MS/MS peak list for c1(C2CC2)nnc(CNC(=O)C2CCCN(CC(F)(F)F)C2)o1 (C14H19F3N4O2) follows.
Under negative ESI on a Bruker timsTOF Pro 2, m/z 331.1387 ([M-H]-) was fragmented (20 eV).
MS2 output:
strong: m/z 109.041, 311.132, 331.137
medium: m/z 247.091
weak: m/z 84.046, 247.096, 304.131
